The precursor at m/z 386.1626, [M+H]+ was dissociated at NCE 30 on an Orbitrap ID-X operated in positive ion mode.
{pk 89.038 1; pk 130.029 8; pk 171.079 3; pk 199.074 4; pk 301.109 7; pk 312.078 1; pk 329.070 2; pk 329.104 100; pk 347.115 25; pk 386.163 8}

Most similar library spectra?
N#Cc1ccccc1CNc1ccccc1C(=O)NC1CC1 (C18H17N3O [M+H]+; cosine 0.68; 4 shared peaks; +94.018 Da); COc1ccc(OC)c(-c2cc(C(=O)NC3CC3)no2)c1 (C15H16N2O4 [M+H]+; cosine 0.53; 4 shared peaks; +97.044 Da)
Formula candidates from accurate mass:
C12H28N5O5PS (+1.2 ppm), C11H24FN7O5S (+2.5 ppm), C22H19N5O2 (+3.8 ppm), C15H28FNO7S (-4.5 ppm); 41 CHNOPSFCl formulas within 5 ppm
Predicted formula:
C22H19N5O2
Proposed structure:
Cc1ccc(C(=O)NC2CC2)cc1-n1ncc(C(=O)c2cccc(C#N)c2)c1N
Which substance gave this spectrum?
Acumapimod
